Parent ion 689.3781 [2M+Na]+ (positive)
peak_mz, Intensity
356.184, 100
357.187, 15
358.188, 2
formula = C19H27NO4
fragments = 356.184 C19H27NNaO4+
instrument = Bruker timsTOF Pro 2
collision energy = 40 eV
ccs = 281.4
